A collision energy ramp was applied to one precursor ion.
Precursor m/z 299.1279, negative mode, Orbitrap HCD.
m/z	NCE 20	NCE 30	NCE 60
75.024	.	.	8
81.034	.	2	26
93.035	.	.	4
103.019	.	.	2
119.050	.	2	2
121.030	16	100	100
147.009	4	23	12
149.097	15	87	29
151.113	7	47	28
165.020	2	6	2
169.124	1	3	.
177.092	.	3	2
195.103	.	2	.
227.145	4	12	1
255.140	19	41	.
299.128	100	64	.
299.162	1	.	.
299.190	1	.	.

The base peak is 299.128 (C18H19O4-) when the collision energy is low and 121.030 (C7H5O2-) when it is high.
Precursor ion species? [M-H]-. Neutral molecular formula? C18H20O4. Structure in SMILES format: O=C(O)c1ccccc1C(=O)OC1CC2CC1C1CCCC21.
